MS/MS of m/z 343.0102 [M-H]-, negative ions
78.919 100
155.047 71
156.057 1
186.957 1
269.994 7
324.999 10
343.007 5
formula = C13H14BrFN2O3
fragments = 324.999 C13H11BrFN2O2-, 155.047 C6H7N2O3-, 78.919 Br-
smiles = Cc1c(Br)cc(F)cc1C(=O)NC1(C(N)=O)CCOC1
instrument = Bruker timsTOF Pro 2
collision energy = 40 eV
ccs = 165.5
